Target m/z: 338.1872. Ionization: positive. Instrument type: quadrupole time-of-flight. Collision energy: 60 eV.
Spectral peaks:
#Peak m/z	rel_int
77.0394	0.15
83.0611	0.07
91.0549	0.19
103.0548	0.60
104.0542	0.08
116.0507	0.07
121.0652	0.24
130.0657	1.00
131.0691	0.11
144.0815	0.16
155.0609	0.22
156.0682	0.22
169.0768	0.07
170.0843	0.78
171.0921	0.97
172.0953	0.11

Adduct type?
[M+H]+
Write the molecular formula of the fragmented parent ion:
C20H24N3O2+
Fragment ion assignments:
171.0921 C11H11N2+; 170.0843 C11H10N2+; 156.0682 C10H8N2+; 155.0609 C10H7N2+; 130.0657 C9H8N+; 121.0652 C8H9O+; 103.0548 C8H7+; 91.0549 C7H7+
What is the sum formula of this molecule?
C20H23N3O2
Propose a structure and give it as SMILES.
COc1ccc(OC)c(CNC(c2ccccc2)c2nccn2C)c1
Annotated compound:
[(2,5-dimethoxyphenyl)methyl][(1-methyl-1H-imidazol-2-yl)(phenyl)methyl]amine
